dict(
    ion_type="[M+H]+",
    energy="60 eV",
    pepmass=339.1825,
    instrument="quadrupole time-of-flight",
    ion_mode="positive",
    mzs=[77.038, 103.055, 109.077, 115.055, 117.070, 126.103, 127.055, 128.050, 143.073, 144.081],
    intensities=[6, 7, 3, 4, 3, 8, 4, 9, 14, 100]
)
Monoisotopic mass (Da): 338.1743
Formula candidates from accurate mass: C19H22N4O2 (+2.8 ppm), C15H30O6S (-3.2 ppm), C24H22N2 (-9.1 ppm); 37 CHNOPSFCl formulas within 10 ppm
Give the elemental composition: C19H22N4O2
The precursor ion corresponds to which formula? C19H23N4O2+
Fragmentation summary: 144.081 C10H10N+, 143.073 C10H9N+, 128.050 C9H6N+
Compute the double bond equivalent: 11
Please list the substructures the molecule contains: amide; benzene ring; indole; piperidine
Output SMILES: Cc1nc(C2CCCN(C(=O)Cc3cn(C)c4ccccc34)C2)no1
Name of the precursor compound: 1-[3-(5-methyl-1,2,4-oxadiazol-3-yl)piperidin-1-yl]-2-(1-methyl-1H-indol-3-yl)ethan-1-one
